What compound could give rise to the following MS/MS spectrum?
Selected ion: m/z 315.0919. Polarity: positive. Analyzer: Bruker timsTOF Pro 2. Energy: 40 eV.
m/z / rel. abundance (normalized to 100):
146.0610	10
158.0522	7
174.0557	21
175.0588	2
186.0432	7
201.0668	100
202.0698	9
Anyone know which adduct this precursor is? [M+H]+. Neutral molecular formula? C15H14N4O2S. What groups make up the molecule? amide, methoxy, benzene ring, pyrazole, thiazole. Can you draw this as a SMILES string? c1[nH]nc(-c2ccc(OC)cc2)c1C(=O)NCc1cscn1. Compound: 3-(4-methoxyphenyl)-N-[(1,3-thiazol-4-yl)methyl]-1H-pyrazole-4-carboxamide.
